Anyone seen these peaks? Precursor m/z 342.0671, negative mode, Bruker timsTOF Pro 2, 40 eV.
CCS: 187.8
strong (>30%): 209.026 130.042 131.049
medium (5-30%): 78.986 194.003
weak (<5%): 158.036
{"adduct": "[M-H]-", "formula": "C15H13N5O3S", "smiles": "Cn1cc(C#N)cc1-c1nc(-c2ccc(NS(C)(=O)=O)cc2)no1"}
